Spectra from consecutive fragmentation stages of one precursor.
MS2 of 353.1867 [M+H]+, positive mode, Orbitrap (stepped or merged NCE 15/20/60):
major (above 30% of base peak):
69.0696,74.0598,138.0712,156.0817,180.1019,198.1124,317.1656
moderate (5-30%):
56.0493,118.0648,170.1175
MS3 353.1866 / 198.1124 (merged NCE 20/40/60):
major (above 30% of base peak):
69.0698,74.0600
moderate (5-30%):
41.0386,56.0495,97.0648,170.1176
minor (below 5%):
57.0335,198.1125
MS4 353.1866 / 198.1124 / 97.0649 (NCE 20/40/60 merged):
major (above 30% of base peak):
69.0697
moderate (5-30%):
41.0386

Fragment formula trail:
C18H26FN2O4+, minus C8H10FNO gives C10H16NO3+, minus C4H7NO2 gives C6H9O+
formula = C18H25FN2O4
smiles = CC(O)C(NC(=O)C1CCCC1)C(=O)NCC(O)c1ccccc1F
